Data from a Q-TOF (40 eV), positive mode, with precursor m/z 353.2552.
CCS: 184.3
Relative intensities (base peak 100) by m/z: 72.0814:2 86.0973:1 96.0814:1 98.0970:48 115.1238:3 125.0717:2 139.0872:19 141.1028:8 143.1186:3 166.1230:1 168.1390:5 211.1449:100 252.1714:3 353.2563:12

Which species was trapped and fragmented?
[M+H]+
Monoisotopic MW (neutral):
352.2474
Write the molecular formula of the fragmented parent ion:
C18H33N4O3+
Which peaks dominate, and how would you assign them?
211.1449 C11H19N2O2+, 139.0872 C7H11N2O+, 98.0970 C6H12N+
Note: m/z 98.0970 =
C6H12N+
Identify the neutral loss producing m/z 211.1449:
C7H14N2O
Which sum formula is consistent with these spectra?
C18H32N4O3
What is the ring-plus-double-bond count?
5
Notes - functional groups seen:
lactam; tertiary amine; urea; piperidine
State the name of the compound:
4-ethyl-3-oxo-N-{1-[(oxolan-3-yl)methyl]piperidin-4-yl}-1,4-diazepane-1-carboxamide
Annotated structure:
C(C)N1CCCN(C(=O)NC2CCN(CC3CCOC3)CC2)CC1=O
